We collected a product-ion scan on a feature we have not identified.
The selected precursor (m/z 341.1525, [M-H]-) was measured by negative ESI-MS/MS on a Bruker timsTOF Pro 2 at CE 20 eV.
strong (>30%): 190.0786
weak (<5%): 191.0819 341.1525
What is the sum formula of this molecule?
C17H19FN6O
Structure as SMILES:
N(C(=O)NCCc1ccnn1C)c1cc(C)n(-c2cccc(F)c2)n1
